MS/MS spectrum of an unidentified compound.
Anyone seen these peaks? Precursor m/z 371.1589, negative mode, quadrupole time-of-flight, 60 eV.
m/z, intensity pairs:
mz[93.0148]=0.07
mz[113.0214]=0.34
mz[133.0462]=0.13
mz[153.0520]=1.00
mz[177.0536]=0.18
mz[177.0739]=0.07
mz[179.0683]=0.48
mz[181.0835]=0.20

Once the [M-H]- adduct is accounted for, M = 371.1589 + 1.0073 = 372.1662 Da.
Of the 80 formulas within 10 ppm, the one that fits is C21H22F2N2O2 (+3.3 ppm, RDBE 11).
Key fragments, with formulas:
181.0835 C11H11F2-, loss of C10H10N2O2
179.0683 C11H9F2-, loss of C10H12N2O2
177.0536 C11H7F2-, loss of C10H14N2O2
153.0520 C9H7F2-, loss of C12H14N2O2
133.0462 C9H6F-, loss of C12H15FN2O2
113.0214 C6H3F2-, loss of C15H18N2O2
93.0148 C6H2F-, loss of C15H19FN2O2
So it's CC(=O)Nc1ccc(CNC(=O)C2(c3cc(F)cc(F)c3)CCCC2)cc1, which fits C21H22F2N2O2.
